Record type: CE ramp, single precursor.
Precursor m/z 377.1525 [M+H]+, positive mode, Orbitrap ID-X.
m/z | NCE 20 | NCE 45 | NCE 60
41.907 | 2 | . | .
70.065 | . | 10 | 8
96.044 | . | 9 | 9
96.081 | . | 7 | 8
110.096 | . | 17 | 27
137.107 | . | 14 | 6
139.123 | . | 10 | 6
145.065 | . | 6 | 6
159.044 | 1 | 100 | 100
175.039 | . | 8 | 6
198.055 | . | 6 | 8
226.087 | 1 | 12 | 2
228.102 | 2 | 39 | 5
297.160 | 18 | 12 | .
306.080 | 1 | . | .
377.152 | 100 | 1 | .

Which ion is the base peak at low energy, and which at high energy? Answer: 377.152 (C19H25N2O4S+) and 159.044 (C10H7O2+), respectively.
formula	C19H24N2O4S
smiles	CS(=O)(=O)Cc1c(C(=O)N2CCC(N3CCCC3)C2)oc2ccccc12
